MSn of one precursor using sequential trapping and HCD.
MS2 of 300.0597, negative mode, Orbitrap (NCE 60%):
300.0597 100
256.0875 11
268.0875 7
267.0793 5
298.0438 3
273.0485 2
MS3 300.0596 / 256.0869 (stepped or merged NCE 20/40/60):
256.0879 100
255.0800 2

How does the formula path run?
C18H10N3S-, minus CS gives C17H10N3-
Q: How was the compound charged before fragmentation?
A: [M-H]-
Q: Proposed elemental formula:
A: C18H11N3S
Q: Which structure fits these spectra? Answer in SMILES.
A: N#Cc1c(-c2ccccc2)cc(=S)n2c1[nH]c1ccccc12
